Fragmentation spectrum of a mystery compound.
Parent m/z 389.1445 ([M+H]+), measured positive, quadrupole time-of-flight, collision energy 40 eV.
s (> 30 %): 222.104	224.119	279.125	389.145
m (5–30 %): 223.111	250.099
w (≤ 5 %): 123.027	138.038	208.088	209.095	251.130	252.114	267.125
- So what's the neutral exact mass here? 388.1358
- What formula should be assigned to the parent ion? C22H21N4OS+
- For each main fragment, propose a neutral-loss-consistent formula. 279.125 C16H15N4O+, 250.099 C15H12N3O+, 224.119 C14H14N3+, 222.104 C14H12N3+, 138.038 C7H8NS+
- Fragment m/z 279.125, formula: C16H15N4O+
- Interpret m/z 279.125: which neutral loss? C6H6S
- MolecularFormula: C22H20N4OS
- Double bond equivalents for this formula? 15
- Groups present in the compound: amide; benzene ring; pyridine; thiophene; pyrazole
- 2D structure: Cc1nn(C)c2nc(-c3ccccc3)cc(C(=O)N3CCc4sccc4C3)c12
- Annotated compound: 1,3-dimethyl-6-phenyl-4-{4H,5H,6H,7H-thieno[3,2-c]pyridine-5-carbonyl}-1H-pyrazolo[3,4-b]pyridine
